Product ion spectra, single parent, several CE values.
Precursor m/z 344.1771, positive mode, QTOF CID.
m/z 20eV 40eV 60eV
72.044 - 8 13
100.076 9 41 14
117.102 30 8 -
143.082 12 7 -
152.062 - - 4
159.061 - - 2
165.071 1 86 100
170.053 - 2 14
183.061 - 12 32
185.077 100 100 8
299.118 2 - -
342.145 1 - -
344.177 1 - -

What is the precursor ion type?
[M+H]+
Fragment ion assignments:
185.077 C13H10F+, 183.061 C13H8F+, 143.082 C6H11N2O2+, 117.102 C5H13N2O+, 100.076 C5H10NO+, 72.044 C3H6NO+
Proposed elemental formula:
C19H22FN3O2
Q: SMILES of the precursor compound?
CN(C)C(=O)CCNC(=O)NC(c1ccccc1)c1cccc(F)c1
